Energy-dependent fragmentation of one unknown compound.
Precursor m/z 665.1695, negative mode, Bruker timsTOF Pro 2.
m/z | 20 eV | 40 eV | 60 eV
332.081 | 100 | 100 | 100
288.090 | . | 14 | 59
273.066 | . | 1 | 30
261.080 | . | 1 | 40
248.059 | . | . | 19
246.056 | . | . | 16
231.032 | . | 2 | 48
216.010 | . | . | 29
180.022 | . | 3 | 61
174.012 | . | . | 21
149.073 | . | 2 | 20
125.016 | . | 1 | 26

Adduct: [2M-H]-
Fragments: 332.081 C16H15ClN3O3-; 248.059 C12H11ClN3O-; 231.032 C12H8ClN2O-; 180.022 C9H7ClNO-; 174.012 C10H5ClN-; 149.073 C8H9N2O-; 125.016 C7H6Cl-
Formula: C16H16ClN3O3
Smiles: O=C(O)CN(Cc1ccc(Cl)cc1)C(=O)c1cnn(C2CC2)c1
